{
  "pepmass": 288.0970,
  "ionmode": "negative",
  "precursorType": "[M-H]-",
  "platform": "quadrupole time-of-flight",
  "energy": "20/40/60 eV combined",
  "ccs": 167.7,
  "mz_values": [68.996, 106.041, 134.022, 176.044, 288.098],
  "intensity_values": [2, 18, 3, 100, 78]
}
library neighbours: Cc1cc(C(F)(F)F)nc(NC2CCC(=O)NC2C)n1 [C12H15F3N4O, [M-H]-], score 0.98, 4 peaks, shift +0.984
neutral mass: 289.1038
candidate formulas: C12H14F3N3O2 (+1.6 ppm), C7H15ClF3N7 (+4.6 ppm), C18H12FN3 (+9.5 ppm); 26 CHNOPSFCl formulas within 10 ppm
formula: C12H14F3N3O2
fragments: 176.044 C6H5F3N3-, 106.041 C5H4N3-
smiles: Cc1cc(C(F)(F)F)nc(NC2CCCC2C(=O)O)n1
